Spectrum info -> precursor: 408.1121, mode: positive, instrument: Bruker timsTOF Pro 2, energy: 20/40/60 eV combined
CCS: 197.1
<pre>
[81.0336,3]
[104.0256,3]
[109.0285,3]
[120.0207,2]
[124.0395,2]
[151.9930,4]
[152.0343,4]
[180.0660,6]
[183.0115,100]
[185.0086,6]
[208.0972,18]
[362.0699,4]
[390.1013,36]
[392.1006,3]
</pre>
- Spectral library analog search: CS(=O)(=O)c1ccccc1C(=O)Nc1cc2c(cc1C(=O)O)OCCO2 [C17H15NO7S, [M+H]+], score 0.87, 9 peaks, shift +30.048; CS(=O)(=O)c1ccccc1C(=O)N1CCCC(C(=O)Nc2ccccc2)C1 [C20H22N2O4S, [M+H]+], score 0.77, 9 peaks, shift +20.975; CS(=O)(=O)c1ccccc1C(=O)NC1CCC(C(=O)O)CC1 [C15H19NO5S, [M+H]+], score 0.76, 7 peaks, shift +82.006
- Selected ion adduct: [M+H]+
- Which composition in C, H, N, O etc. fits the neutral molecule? C19H21NO7S
- Key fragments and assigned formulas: 390.1013 C19H20NO6S+; 362.0699 C17H16NO6S+; 208.0972 C11H14NO3+; 183.0115 C8H7O3S+; 180.0660 C9H10NO3+; 151.9930 C7H4O2S+; 104.0256 C7H4O+
- Which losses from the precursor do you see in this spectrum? H2O (water) to 390.1013; C2H6O (ethanol) to 362.0699
- What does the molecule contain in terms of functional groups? carboxylic acid; amide; sulfone; benzene ring
- Molecular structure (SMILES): CCOc1cc(NC(=O)c2ccccc2S(C)(=O)=O)c(C(=O)O)cc1OCC
